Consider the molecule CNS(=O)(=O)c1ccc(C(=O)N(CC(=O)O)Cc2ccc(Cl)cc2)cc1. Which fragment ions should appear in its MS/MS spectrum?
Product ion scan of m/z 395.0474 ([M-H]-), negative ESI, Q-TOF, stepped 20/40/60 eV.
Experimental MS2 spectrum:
**major, above 30% of base peak** 93.9970 [CH4NO2S-]	170.0280 [C7H8NO2S-]	197.0393 [C8H9N2O2S-]	323.0624 [C15H16ClN2O2S-]	395.0469 [C17H16ClN2O5S-]
**moderate, 5-30%** 125.0165 [C7H6Cl-]	133.0774	139.9947	148.0409 [C8H6NO2-]	154.0088	184.0441	211.0538	212.0399 [C9H10NO3S-]	287.0951
**minor, below 5%** 106.0668 [C7H8N-]	118.0654 [C8H8N-]	152.0277 [C8H7ClN-]
